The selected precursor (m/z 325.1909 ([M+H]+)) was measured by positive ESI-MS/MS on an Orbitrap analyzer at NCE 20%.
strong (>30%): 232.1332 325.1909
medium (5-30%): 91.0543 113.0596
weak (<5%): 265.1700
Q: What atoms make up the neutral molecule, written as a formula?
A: C20H24N2O2
Q: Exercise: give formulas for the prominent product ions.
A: 232.1332 C14H18NO2+, 113.0596 C6H9O2+, 91.0543 C7H7+
Q: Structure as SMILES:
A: C(=O)(OC)C1(Nc2ccccc2)CCN(Cc2ccccc2)CC1
